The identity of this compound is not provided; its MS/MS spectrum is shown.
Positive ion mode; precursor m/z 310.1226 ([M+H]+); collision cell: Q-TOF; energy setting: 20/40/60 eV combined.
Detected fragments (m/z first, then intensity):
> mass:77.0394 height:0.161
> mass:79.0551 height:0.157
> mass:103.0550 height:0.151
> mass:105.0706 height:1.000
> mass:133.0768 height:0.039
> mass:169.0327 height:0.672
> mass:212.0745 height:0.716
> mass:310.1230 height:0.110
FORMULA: C14H19N3O3S
SMILES: CCc1noc(CN(C)S(=O)(=O)c2ccc(C)c(C)c2)n1
